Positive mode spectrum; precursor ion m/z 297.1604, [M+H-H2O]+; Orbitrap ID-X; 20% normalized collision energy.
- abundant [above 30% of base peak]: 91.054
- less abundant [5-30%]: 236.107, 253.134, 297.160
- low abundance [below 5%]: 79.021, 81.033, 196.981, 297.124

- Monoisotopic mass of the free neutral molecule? 314.1630
- Candidate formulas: C11H22N8OS (-0.1 ppm), C13H25F3N2OS (-0.9 ppm), C10H24ClFN6O2 (+1.1 ppm), C18H22N2O3 (+2.1 ppm); 18 CHNOPSFCl formulas within 5 ppm
- Predicted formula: C18H22N2O3
- How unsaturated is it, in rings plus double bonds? 9
- Suggested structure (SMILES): N#CCCN(Cc1ccccc1)C(=O)C1CCCCC1C(=O)O
